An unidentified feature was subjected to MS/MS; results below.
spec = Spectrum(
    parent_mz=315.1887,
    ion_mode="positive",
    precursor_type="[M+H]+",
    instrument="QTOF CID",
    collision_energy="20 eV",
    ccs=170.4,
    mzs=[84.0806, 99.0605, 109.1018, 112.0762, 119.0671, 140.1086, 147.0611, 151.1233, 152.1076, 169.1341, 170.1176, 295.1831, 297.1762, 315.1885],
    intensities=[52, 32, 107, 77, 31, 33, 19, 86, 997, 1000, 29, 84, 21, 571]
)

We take [M+H]+, so the intact neutral weighs 315.1887 - 1.0073 = 314.1814 Da.
Of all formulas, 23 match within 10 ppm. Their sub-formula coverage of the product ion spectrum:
C11H22N8O3 -0.2 ppm, 91%
C16H24F2N2O2 +2.7 ppm, 98%
C16H27FN2OS -4.4 ppm, 95%
C19H23FN2O +6.3 ppm, 96%
With C16H24F2N2O2, the peak at m/z 119.0671 becomes C6H9F2+; with C19H23FN2O it stays unassigned.
Top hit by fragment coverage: C16H24F2N2O2 [+2.7 ppm, RDBE 5]
Subformula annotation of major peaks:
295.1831 C16H24FN2O2+, loss of hydrogen fluoride (FH)
169.1341 C9H17N2O+, loss of C7H8F2O
151.1233 C9H15N2+, loss of C7H10F2O2
119.0671 C6H9F2+, loss of C10H16N2O2
109.1018 C8H13+, loss of C8H12F2N2O2
99.0605 C6H8F+, loss of C10H17FN2O2
Parts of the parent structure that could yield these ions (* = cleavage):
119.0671 *C1CCCC(F)(F)C1
The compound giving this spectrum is 3-[(2S,3R)-2-tert-butyloxolan-3-yl]-5-(3,3-difluorocyclohexyl)-1,2,4-oxadiazole, C16H24F2N2O2, SMILES CC(C)(C)C1OCCC1c1noc(C2CCCC(F)(F)C2)n1.
